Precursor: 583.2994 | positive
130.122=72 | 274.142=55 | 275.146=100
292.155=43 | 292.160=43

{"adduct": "[2M+H]+", "formula": "C16H21NO4", "precursor_ion": "C32H43N2O8+", "fragments": "292.155 C16H22NO4+, 274.142 C16H20NO3+, 130.122 C7H16NO+", "rdbe": "7", "smiles": "O=C(Cc1ccc(C(=O)O)cc1)NCCC1CCCOC1", "instrument": "Bruker timsTOF Pro 2", "collision_energy": "60 eV", "ccs": "231.1"}
